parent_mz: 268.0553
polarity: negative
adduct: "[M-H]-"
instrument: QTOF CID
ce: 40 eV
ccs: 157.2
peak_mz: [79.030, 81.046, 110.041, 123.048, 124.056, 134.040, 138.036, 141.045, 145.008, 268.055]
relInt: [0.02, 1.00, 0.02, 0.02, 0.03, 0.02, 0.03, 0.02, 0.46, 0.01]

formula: C11H12FN3O2S
smiles: Cc1cc(F)ccc1NS(=O)(=O)c1cnn(C)c1
